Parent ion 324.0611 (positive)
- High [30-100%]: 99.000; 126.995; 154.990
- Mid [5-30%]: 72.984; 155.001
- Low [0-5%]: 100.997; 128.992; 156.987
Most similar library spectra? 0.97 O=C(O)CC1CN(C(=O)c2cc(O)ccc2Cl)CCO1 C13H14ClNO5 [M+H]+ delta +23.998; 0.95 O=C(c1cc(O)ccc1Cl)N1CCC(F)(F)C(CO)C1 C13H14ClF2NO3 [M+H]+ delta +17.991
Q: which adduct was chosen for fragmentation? [M+H]+
neutral_monoisotopic_mass: 323.0536
Which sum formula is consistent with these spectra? C13H13ClF3NO3
Can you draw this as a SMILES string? O=C(c1cc(O)ccc1Cl)N1CCCC(O)(C(F)(F)F)C1
Instrument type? Bruker timsTOF Pro 2
Which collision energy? 60 eV
CCS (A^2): 163.4
